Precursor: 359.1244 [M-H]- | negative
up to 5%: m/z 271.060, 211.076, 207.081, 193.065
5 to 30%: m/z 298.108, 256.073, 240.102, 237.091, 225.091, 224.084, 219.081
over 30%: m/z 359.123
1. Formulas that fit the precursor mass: C18H20N2O6 (-1.3 ppm), C13H20F4N2O5 (+2.3 ppm), C13H23F3N2O4S (-3.8 ppm); 46 CHNOPSFCl formulas within 5 ppm
2. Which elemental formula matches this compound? C18H20N2O6
3. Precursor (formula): C18H19N2O6-
4. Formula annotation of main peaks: 237.091 C16H13O2-; 225.091 C15H13O2-; 224.084 C15H12O2-
5. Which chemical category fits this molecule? Amino acids, peptides, and analogues
6. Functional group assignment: carboxylic acid, phenol, primary amine, benzene ring
7. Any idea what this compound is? L,L-dityrosine
8. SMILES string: NC(Cc1ccc(O)c(-c2cc(CC(N)C(=O)O)ccc2O)c1)C(=O)O
9. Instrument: Orbitrap ID-X
10. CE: NCE 20/45/60 merged
